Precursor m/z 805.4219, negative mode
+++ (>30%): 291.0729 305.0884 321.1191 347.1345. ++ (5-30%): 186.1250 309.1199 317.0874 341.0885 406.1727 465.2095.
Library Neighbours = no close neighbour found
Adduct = [M-H]-
Neutral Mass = 806.4291
Formula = C42H56F2N8O6
Fragments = 186.1250 C8H16N3O2-
Smiles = CCC(NC(=O)C(C)NC)C(=O)N1CC(O)CC1Cc1c(-c2[nH]c3cc(F)ccc3c2CC2CC(O)CN2C(=O)C(CC)NC(=O)C(C)NC)[nH]c2cc(F)ccc12
Name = Birinapant
Instrument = Orbitrap ID-X
Collision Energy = 60% (normalized)
